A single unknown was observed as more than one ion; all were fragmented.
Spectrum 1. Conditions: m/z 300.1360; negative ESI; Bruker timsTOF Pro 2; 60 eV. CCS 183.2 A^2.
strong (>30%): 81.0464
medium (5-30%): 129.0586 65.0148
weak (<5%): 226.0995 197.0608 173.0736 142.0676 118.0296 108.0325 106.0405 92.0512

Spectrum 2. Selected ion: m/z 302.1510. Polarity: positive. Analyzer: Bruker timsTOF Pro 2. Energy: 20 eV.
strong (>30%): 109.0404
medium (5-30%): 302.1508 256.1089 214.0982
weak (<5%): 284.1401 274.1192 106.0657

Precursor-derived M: 301.1433 from 300.1360 as [M-H]-, 301.1437 from 302.1510 as [M+H]+.
1. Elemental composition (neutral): C16H19N3O3
2. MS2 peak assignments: from the [M+H]+ precursor, 284.1401 C16H18N3O2+; 256.1089 C14H14N3O2+; 214.0982 C12H12N3O+; 109.0404 C5H5N2O+
3. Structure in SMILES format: C(=O)(Nc1ccc(CCC(=O)OCC)cc1)c1cc(C)n[nH]1
